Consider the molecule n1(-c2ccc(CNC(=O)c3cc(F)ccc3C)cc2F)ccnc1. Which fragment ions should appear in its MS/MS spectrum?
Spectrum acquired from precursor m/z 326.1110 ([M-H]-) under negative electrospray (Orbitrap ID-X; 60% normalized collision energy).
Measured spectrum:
               mz RelativeIntensity        annotation
          41.9982                19              CNO-
          67.0301                 4           C3H3N2-
          89.0396                21             C7H5-
          90.0348                 7
          91.0301                13
         109.0459                49            C7H6F-
         141.0458               100           C9H5N2-
         159.0564                44
         161.0522                91          C9H6FN2-
         183.0114                 4
         186.0277                 4
